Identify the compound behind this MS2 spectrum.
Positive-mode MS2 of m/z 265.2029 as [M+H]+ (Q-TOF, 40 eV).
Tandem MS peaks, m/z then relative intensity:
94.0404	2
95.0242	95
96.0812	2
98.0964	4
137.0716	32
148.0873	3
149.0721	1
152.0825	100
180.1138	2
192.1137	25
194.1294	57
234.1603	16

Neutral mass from [M+H]+: 265.2029 - 1.0073 = 264.1956 Da.
Mass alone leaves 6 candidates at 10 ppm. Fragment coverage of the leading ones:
C11H25FN4O2 -2.0 ppm, 1%
C14H24N4O +2.3 ppm, 100%
C12H29N2O2P -3.9 ppm, 1%
C13H28O5 +7.4 ppm, 0%
C7H21FN10 +8.2 ppm, 7%
C14H24N4O accounts for m/z 152.0825 as C7H10N3O+, something the runner-up C7H21FN10 cannot do.
On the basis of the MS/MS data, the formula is C14H24N4O (+2.3 ppm; 5 rings and double bonds).
The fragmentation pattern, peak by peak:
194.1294 C10H16N3O+, loss of C4H9N
192.1137 C10H14N3O+, loss of C4H11N
152.0825 C7H10N3O+, loss of C7H15N
137.0716 C7H9N2O+, loss of C7H16N2
95.0242 C4H3N2O+, loss of C10H22N2
Structural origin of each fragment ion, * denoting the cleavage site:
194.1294 *CCN(C*)C(=O)c1ccn(C(C)C)n1
192.1137 *CCN(C*)C(=O)c1ccn(C(C)C)n1
152.0825 *N(*)C(=O)c1ccn(C(C)C)n1
137.0716 *C(=O)c1ccn(C(C)C)n1
The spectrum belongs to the C14H24N4O compound CC(C)n1ccc(C(=O)N2CCN(C)C(C)(C)C2)n1.
